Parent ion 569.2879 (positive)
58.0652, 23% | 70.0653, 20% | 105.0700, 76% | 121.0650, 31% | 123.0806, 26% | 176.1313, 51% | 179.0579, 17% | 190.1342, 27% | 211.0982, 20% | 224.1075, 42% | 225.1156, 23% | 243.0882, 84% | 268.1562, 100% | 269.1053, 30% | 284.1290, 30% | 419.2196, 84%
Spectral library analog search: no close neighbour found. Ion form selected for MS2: [M+H]+. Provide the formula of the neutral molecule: C32H36N6O4. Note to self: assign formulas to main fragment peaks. 419.2196 C23H27N6O2+, 268.1562 C15H18N5+, 243.0882 C12H11N4O2+, 176.1313 C11H16N2+, 105.0700 C8H9+. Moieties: methoxy, tertiary amine, aniline nitrogen, carbamate, benzene ring, piperazine, pyrimidine. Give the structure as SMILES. COc1ccc(N(C(=O)Oc2c(C)cccc2C)c2ccnc(Nc3ccc(N4CCN(C)CC4)cc3)n2)c(OC)c1. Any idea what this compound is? WH-4-023. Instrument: Orbitrap ID-X. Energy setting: NCE 45%.
